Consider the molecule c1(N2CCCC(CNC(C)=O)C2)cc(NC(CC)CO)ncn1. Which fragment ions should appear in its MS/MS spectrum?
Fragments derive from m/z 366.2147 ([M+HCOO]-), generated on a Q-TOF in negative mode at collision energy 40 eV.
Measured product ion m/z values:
[94.0398, 0.063] [C4H4N3-] / [191.0925, 0.046] [C9H11N4O-] / [208.1325, 0.035] / [248.1520, 0.636] [C12H18N5O-] / [248.1858, 0.100] / [290.1971, 1.000] [C15H24N5O-]
[300.1795, 0.096] / [320.2096, 0.480] [C16H26N5O2-]
